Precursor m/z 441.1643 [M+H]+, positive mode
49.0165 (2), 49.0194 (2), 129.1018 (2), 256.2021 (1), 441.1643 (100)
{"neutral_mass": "440.1572", "formula": "C22H19F3N6O", "precursor_ion": "C22H20F3N6O+", "rdbe": "15", "smiles": "Cn1c(-c2n[nH]c(=O)c3ccccc23)nnc1N1CCC(c2ccc(C(F)(F)F)cc2)C1", "instrument": "Orbitrap ID-X", "collision_energy": "NCE 20"}
